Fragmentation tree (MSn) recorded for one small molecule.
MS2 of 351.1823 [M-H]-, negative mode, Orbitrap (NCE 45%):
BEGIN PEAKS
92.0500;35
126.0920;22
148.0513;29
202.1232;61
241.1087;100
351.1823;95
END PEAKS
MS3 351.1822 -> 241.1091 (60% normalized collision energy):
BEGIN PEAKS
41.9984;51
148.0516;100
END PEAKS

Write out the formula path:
C20H23N4O2- -(C7H10O)-> C13H13N4O-
Question: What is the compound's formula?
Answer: C20H24N4O2
Question: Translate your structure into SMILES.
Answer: C1CCn2nc(NC(=O)c3cccc(NC(=O)C4CCCCC4)c3)cc21
